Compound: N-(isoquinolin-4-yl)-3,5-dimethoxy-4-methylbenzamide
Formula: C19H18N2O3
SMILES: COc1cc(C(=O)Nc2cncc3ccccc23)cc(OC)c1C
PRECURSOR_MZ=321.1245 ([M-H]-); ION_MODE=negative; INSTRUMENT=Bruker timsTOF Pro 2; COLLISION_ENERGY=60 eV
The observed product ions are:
<mz>77.039 106.044 108.055 121.029 135.045 136.054 143.063 169.040 248.081 275.082</mz>
<h>100 10 17 46 11 67 8 42 12 10</h>
<ann>"" "C7H6O-" "" "" "C8H7O2-" "C8H8O2-" "C9H7N2-" "C10H5N2O-" "" "C17H11N2O2-"</ann>
